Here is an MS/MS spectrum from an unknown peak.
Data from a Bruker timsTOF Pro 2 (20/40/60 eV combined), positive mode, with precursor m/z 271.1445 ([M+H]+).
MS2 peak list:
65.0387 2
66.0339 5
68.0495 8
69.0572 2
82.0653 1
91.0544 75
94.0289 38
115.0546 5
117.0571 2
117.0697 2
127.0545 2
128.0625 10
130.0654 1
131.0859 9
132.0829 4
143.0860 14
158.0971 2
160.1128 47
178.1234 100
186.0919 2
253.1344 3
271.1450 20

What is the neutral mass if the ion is [M+H]+? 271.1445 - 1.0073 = 270.1372 Da.
How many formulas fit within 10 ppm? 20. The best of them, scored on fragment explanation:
C16H18N2O2 +1.5 ppm, 98%
C13H19FN2O3 -2.8 ppm, 86%
C11H19ClN6 +4.6 ppm, 75%
C9H15FN8O +7.2 ppm, 97%
Tied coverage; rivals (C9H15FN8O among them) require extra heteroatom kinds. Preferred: C16H18N2O2, +1.5 ppm, RDBE 9.
Fragment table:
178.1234 C11H16NO+, loss of C5H3NO
160.1128 C11H14N+, loss of C5H5NO2
143.0860 C11H11+, loss of C5H8N2O2
131.0859 C10H11+, loss of C6H8N2O2
128.0625 C10H8+, loss of C6H11N2O2
115.0546 C9H7+, loss of C7H12N2O2
94.0289 C5H4NO+, loss of C11H15NO
91.0544 C7H7+, loss of C9H12N2O2
68.0495 C4H6N+, loss of C12H13NO2
Structural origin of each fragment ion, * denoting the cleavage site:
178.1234 *N1CCC(CO)(c2ccccc2)C1
160.1128 *CC1(c2ccccc2)CCN(*)C1
94.0289 *C(=O)c1ccc[nH]1
68.0495 *c1ccc[nH]1
Output: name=[3-phenyl-1-(1H-pyrrole-2-carbonyl)pyrrolidin-3-yl]methanol; formula=C16H18N2O2; smiles=O=C(c1ccc[nH]1)N1CCC(CO)(c2ccccc2)C1
